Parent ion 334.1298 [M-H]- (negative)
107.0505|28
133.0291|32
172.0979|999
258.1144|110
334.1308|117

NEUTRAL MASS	335.1369
FORMULA	C17H21NO6
FRAGMENTS	258.1144 C15H16NO3-; 172.0979 C8H14NO3-; 133.0291 C8H5O2-
SMILES	COCC1(C(=O)O)CCCN(C(=O)Cc2ccc3c(c2)OCO3)C1
INSTRUMENT	Bruker timsTOF Pro 2
COLLISION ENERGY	stepped 20/40/60 eV
CCS	182.8
